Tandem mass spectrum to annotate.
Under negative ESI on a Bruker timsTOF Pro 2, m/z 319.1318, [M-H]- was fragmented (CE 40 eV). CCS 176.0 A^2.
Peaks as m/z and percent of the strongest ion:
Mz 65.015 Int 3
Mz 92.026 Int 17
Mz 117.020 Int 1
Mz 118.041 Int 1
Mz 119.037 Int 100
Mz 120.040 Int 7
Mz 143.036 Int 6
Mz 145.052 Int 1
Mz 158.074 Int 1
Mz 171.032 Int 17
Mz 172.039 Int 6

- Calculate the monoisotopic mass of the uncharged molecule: 320.1386
- Top-ranked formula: C17H16N6O
- functional_groups: lactam; aniline nitrogen; nitrile; pyridine
- Identify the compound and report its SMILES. N#Cc1cnc(NC2CC(=O)N(C3CC3)C2c2cccnc2)cn1
